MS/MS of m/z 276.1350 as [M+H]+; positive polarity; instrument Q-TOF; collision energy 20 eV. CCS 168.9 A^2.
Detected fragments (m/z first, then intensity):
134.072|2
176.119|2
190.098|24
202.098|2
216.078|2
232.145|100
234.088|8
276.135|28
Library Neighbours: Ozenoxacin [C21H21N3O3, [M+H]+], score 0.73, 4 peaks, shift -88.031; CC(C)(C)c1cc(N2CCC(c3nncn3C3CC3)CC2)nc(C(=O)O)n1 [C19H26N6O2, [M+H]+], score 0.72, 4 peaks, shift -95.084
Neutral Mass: 275.1270
Candidate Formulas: C14H17N3O3 (+2.7 ppm), C13H22ClNO3 (-4.0 ppm), C11H21N3O3S (-9.6 ppm); 17 CHNOPSFCl formulas within 10 ppm
Formula: C14H17N3O3
Precursor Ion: C14H18N3O3+
Fragments: 234.088 C11H12N3O3+; 232.145 C13H18N3O+; 190.098 C10H12N3O+
Rdbe: 8
Smiles: CC(C(=O)O)C(=O)Nc1ccc2cn(C(C)C)nc2c1
